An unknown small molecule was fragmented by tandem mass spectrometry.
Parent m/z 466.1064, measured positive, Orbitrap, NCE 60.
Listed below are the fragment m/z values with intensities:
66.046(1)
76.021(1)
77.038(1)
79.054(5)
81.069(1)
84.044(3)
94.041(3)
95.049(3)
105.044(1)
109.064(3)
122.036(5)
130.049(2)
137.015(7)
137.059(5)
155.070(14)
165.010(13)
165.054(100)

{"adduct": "[M+H]+", "neutral_mass": "465.1013", "precursor_ion": "C22H25ClNO6S+", "fragments": "165.054 C9H9O3+, 165.010 C9H6ClO+, 137.059 C8H9O2+, 137.015 C8H6Cl+, 109.064 C7H9O+, 95.049 C6H7O+, 84.044 C4H6NO+, 79.054 C6H7+", "formula": "C22H24ClNO6S", "rdbe": "11", "groups": "carboxylic acid, amide, ketone, methoxy, thioether, benzene ring, aryl chloride", "smiles": "COc1ccc(C(=O)CC(SCC(NC(C)=O)C(=O)O)c2ccc(Cl)cc2)cc1OC"}
